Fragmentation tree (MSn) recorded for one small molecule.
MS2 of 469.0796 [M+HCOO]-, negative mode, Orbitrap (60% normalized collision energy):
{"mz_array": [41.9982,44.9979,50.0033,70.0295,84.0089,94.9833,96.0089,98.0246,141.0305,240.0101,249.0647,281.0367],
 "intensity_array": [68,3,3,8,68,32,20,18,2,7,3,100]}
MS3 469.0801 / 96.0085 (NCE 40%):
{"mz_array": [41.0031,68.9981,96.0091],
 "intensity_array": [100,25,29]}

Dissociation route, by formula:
C19H16F3N4O5S-, minus C15H14F3N3O3S gives C4H2NO2-
1. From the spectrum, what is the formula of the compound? C18H15F3N4O3S
2. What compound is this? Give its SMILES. Cc1nn(-c2cccc(C(F)(F)F)c2)c2sc(C(=O)NCC3CNC(=O)O3)cc12
